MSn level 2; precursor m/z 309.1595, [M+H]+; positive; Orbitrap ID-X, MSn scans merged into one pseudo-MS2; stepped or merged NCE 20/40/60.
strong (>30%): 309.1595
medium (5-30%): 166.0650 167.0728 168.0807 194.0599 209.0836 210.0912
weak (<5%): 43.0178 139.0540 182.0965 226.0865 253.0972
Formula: C19H20N2O2
Neutral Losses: C4H8 (butene) to 253.0972
Rdbe: 11
Smiles: CCCCNC(=O)c1cc(-c2ccc(C)o2)nc2ccccc12
Name: N-butyl-2-(5-methylfuran-2-yl)quinoline-4-carboxamide
